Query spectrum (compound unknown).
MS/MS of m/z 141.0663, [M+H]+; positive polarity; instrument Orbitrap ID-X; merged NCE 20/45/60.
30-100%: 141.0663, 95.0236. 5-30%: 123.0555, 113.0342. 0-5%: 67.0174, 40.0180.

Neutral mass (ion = [M+H]+): 141.0663 - 1.0073 = 140.0590 Da.
Even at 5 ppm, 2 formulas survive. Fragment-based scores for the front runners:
C6H8N2O2 +3.2 ppm, 100%
C3H9FN2O3 -5.0 ppm, 0%
C3H9FN2O3 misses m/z 95.0236; C6H8N2O2 gets it as C4H3N2O+.
Fragment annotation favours C6H8N2O2, with a +3.2 ppm error and RDBE of 4.
Explaining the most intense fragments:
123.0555 C6H7N2O+, loss of water (H2O)
113.0342 C4H5N2O2+, loss of ethylene (C2H4)
95.0236 C4H3N2O+, loss of C2H6O
Annotated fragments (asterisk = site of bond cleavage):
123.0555 *C(=O)c1ccn(CC)n1
113.0342 *n1ccc(C(=O)O)n1
95.0236 *C(=O)c1ccn(*)n1
Record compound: 1-Ethyl-1H-pyrazole-3-carboxylic acid [C6H8N2O2] CCn1ccc(C(=O)O)n1
